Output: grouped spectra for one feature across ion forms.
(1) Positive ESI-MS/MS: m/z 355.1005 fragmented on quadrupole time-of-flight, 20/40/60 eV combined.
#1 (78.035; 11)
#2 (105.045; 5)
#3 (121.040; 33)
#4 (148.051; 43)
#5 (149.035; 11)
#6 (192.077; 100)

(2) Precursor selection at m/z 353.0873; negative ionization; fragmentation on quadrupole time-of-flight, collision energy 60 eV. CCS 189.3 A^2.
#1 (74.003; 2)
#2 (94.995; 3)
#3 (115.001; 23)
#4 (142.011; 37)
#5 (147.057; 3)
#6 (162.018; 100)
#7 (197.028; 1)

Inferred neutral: 354.0932 from 355.1005 as [M+H]+; 354.0946 from 353.0873 as [M-H]-
FORMULA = C15H13F3N4O3
FRAGMENTS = from the [M+H]+ precursor, 192.077 C9H10N3O2+; 148.051 C7H6N3O+; 105.045 C6H5N2+
SMILES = NC(=O)c1ccc(C(=O)NCCOc2ccc(C(F)(F)F)cn2)nc1
